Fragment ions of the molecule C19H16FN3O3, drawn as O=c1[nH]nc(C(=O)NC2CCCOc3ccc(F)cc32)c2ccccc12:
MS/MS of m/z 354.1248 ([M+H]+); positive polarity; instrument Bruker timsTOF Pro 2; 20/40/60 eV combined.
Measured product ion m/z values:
83.0295   2 [C5H4F+],
90.0342   5,
97.0452   3 [C6H6F+],
109.0453   73 [C7H6F+],
115.0544   3 [C9H7+],
117.0449   4 [C7H5N2+],
117.0704   4 [C9H9+],
125.0401   20 [C7H6FO+],
130.0292   4 [C8H4NO+],
137.0402   3 [C8H6FO+],
137.0767   14 [C9H10F+],
145.0403   13,
147.0596   3 [C10H8F+],
150.0480   2,
165.0715   100 [C10H10FO+],
173.0350   14 [C9H5N2O2+],
190.0616   43 [C9H8N3O2+]
